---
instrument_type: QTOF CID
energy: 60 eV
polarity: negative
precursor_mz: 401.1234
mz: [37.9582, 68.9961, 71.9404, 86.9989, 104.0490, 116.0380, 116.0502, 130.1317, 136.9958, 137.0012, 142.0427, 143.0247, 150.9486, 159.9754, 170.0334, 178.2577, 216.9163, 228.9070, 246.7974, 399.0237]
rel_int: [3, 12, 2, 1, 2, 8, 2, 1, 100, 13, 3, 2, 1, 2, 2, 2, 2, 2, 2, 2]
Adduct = [M-H]-
Formula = C20H17F3N4O2
Smiles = O=C(NCC1(c2ccccn2)CCC1)c1cccc(-c2noc(C(F)(F)F)n2)c1
